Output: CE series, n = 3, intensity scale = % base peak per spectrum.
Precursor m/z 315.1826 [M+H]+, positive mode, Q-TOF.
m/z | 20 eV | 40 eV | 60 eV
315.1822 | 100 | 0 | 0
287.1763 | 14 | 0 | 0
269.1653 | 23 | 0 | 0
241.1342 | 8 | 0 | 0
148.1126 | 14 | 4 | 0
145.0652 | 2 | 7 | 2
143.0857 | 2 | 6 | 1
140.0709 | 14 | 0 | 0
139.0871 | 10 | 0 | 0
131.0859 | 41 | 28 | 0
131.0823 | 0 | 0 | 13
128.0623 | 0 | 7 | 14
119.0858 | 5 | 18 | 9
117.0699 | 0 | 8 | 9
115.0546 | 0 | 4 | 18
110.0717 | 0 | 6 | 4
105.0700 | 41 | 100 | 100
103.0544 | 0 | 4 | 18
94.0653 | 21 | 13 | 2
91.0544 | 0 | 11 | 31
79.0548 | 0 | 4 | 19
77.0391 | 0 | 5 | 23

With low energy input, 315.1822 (C17H23N4O2+) is the prominent product ion; with high energy input, 105.0700 (C8H9+) is.
fragments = 148.1126 C10H14N+; 131.0859 C10H11+; 128.0623 C10H8+; 119.0858 C9H11+; 115.0546 C9H7+; 105.0700 C8H9+; 103.0544 C8H7+; 91.0544 C7H7+
formula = C17H22N4O2
smiles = Cc1ccccc1CC(CO)NC(=O)Cn1cc(C2CC2)nn1
